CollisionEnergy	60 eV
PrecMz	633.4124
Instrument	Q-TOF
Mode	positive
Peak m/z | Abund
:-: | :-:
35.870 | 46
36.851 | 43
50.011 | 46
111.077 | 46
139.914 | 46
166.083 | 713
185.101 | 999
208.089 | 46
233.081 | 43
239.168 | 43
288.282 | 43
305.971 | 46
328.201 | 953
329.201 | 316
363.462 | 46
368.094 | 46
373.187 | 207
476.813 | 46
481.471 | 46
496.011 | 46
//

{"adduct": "[2M+Na]+", "formula": "C17H27N3O2", "smiles": "CCCC(CCO)NC(=O)NC1CN(C)Cc2ccccc21"}
